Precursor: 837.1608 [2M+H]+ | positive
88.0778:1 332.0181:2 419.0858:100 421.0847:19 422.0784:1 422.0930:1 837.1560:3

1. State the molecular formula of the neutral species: C18H18N4O4S2
2. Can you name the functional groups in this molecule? amide, sulfonamide, benzene ring, morpholine, thiophene, pyrazole
3. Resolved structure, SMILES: c1ccc(NC(=O)c2sccc2S(=O)(=O)N2CCOCC2)cc1-c1ccn[nH]1
4. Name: 3-(morpholine-4-sulfonyl)-N-[3-(1H-pyrazol-5-yl)phenyl]thiophene-2-carboxamide
5. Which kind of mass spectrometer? Bruker timsTOF Pro 2
6. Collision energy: 20 eV
7. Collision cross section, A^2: 290.5
